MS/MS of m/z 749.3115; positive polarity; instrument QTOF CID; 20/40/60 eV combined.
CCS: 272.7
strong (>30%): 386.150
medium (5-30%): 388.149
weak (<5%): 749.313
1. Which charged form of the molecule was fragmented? [2M+Na]+
2. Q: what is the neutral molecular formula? C18H25N3O3S
3. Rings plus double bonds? 8
